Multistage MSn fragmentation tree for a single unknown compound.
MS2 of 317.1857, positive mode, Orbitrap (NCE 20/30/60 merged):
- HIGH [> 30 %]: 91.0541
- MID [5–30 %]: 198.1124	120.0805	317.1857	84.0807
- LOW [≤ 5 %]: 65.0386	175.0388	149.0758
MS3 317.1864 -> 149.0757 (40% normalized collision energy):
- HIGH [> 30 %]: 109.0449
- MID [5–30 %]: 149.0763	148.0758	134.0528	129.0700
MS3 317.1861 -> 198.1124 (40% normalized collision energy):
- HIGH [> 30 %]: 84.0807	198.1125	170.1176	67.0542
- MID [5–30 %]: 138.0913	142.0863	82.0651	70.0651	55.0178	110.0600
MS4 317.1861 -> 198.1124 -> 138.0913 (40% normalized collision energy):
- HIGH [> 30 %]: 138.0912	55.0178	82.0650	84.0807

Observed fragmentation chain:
C18H25N2O3+ -(C8H9N)-> C10H16NO3+ -(C2H4O2)-> C8H12NO+
adduct	[M+H]+
formula	C18H24N2O3
smiles	COC1CCCN(C(=O)C2CC(=O)N(Cc3ccccc3)C2)C1
